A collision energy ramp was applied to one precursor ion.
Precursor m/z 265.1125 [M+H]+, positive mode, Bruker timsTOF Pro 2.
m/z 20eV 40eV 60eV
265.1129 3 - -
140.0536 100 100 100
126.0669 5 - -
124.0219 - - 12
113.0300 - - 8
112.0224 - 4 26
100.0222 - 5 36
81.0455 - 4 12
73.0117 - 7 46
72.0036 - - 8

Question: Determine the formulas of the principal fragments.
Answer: 140.0536 C7H10NS+, 124.0219 C6H6NS+, 100.0222 C4H6NS+, 81.0455 C4H5N2+
Question: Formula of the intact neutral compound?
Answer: C12H16N4OS
Question: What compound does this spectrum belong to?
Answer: N-[2-(4-methyl-1,3-thiazol-2-yl)propan-2-yl]-2-(1H-pyrazol-1-yl)acetamide
Question: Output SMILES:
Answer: Cc1csc(C(C)(C)NC(=O)Cn2cccn2)n1
